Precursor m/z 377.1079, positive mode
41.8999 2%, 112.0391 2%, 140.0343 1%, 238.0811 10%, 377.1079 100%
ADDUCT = [M+H]+
FORMULA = C17H17FN4O3S
FRAGMENTS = 238.0811 C11H13FN3S+
SMILES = C1CN(c2nc3c(F)cccc3s2)CCN1C(=O)CN1C(=O)CCC1=O
INSTRUMENT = Orbitrap ID-X
COLLISION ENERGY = NCE 20%
